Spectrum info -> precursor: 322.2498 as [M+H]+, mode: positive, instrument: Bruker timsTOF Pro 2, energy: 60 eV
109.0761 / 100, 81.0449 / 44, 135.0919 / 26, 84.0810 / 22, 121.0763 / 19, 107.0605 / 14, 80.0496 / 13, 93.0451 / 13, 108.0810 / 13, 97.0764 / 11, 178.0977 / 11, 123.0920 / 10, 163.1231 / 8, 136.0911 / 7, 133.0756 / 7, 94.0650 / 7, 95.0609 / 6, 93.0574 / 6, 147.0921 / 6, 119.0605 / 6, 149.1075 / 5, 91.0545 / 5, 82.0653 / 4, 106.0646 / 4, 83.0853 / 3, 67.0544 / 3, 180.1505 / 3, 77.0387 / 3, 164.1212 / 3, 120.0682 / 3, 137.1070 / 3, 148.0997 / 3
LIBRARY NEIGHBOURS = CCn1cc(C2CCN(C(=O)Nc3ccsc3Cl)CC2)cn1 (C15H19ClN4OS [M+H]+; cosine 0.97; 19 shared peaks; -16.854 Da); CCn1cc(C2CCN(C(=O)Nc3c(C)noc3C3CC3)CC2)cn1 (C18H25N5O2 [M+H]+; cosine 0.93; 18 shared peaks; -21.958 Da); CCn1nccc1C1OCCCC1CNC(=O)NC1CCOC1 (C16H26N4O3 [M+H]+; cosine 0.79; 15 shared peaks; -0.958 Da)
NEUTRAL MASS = 321.2416
FORMULA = C18H31N3O2
FRAGMENTS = 135.0919 C8H11N2+, 121.0763 C7H9N2+, 109.0761 C6H9N2+, 107.0605 C6H7N2+, 93.0451 C5H5N2+, 84.0810 C5H10N+, 81.0449 C4H5N2+, 80.0496 C5H6N+
DIAGNOSTIC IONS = 84.0810 = tetrahydropyridinium (piperidine type)
GROUPS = amide, alcohol, piperidine, pyrazole
NAME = 1-[4-(1-ethyl-1H-pyrazol-4-yl)piperidin-1-yl]-3-hydroxy-5,5-dimethylhexan-1-one
SMILES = CCn1cc(C2CCN(C(=O)CC(O)CC(C)(C)C)CC2)cn1
